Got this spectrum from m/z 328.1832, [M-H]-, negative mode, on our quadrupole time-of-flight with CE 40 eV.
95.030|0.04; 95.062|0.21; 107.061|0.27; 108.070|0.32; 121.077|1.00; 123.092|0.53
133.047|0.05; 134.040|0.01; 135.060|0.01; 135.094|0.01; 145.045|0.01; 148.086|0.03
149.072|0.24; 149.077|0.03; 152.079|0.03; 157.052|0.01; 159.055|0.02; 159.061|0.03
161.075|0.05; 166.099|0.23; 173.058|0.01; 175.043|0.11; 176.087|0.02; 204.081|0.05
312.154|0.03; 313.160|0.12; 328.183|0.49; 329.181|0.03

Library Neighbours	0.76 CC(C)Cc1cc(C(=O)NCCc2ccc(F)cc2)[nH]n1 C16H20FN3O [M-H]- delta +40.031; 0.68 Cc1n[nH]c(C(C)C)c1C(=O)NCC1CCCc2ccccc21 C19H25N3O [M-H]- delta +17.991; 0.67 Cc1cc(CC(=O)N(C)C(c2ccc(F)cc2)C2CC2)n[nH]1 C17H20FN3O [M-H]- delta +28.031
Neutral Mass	329.1903
Formula	C19H24FN3O
Fragments	123.092 C7H11N2-; 121.077 C7H9N2-; 108.070 C6H8N2-
Smiles	Cc1n[nH]c(C)c1C(C)C(=O)NCC1(Cc2ccc(F)cc2)CC1
Name	2-(3,5-dimethyl-1H-pyrazol-4-yl)-N-({1-[(4-fluorophenyl)methyl]cyclopropyl}methyl)propanamide
